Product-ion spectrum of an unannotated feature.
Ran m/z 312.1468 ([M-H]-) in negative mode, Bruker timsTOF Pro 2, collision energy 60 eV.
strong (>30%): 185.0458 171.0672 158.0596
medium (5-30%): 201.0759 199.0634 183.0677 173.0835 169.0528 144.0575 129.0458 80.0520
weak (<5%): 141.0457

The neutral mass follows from [M-H]- as 312.1468 + 1.0073 = 313.1541 Da.
Against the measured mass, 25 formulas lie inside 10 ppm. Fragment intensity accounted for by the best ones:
C16H19N5O2 +0.6 ppm, 97%
C14H24N3O3P -4.6 ppm, 69%
C11H25FN3O4P -8.3 ppm, 70%
C14H18F3N5 +8.5 ppm, 91%
C16H24FNO2S +9.3 ppm, 71%
Fragment-based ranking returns C16H19N5O2; error = +0.6 ppm, RDBE = 10.
Interpreting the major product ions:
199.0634 C10H7N4O-, loss of C6H11NO
185.0458 C9H5N4O-, loss of C7H13NO
173.0835 C9H9N4-, loss of C7H9NO2
171.0672 C9H7N4-, loss of C7H11NO2
169.0528 C9H5N4-, loss of C7H13NO2
144.0575 C8H6N3-, loss of C8H12N2O2
80.0520 C5H6N-, loss of C11H12N4O2
Matched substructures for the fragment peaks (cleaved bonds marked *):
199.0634 *Cn1nc(-c2cccnc2)cc1NC(*)=O
185.0458 *C(=O)Nc1cc(-c2cccnc2)nn1*
173.0835 *Cn1nc(-c2cccnc2)cc1N*
171.0672 *Cn1nc(-c2cccnc2)cc1N*
With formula C16H19N5O2, the structure that explains the spectrum is CCC(C)(C#N)C(=O)Nc1cc(-c2cccnc2)nn1CCO.
